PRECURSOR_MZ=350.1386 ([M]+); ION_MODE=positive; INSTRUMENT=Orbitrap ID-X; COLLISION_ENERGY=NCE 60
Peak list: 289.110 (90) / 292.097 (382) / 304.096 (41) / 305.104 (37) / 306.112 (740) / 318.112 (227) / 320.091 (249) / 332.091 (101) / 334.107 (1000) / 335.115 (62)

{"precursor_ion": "C21H20NO4+", "fragments": "335.115 C20H17NO4+; 334.107 C20H16NO4+; 320.091 C19H14NO4+; 318.112 C20H16NO3+; 306.112 C19H16NO3+; 304.096 C19H14NO3+; 292.097 C18H14NO3+; 289.110 C19H15NO2+", "neutral_losses": "CH3 (a methyl radical) to 335.115; CH4O (methanol) to 318.112", "formula": "C21H20NO4+", "class": "Protoberberine alkaloids and derivatives", "groups": "methoxy, benzene ring, pyridine", "smiles": "COc1ccc2c(C)c3[n+](cc2c1OC)CCc1cc2c(cc1-3)OCO2", "name": "13-Methylberberine"}
